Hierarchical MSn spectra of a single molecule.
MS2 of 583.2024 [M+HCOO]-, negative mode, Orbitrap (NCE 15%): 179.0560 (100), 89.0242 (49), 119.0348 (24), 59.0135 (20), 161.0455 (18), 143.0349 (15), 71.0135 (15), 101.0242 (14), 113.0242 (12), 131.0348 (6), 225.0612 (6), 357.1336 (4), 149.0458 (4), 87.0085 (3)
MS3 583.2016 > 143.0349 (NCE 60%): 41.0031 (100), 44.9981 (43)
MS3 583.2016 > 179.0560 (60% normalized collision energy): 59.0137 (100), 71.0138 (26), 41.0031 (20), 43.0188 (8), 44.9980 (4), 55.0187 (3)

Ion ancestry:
C27H35O14- -(C21H28O10)-> C6H7O4-
C27H35O14- -(C21H24O8)-> C6H11O6-
Which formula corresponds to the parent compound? C26H34O12. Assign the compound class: Lignans, neolignans and related compounds / Lignan glycosides. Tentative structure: COc1cc(C2OCC(C(OC3OC(CO)C(O)C(O)C3O)c3ccc(O)c(OC)c3)C2CO)ccc1O. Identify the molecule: Tanegoside (Not validated).
